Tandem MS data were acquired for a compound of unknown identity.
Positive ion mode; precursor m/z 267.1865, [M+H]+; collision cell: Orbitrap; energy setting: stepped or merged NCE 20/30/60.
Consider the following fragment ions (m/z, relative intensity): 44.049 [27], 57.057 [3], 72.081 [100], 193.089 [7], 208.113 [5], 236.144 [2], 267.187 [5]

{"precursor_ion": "C18H23N2+", "formula": "C18H22N2", "rdbe": "9", "class": "Dibenzazepines", "name": "desipramine", "smiles": "CNCCCN1c2ccccc2CCc2ccccc21"}
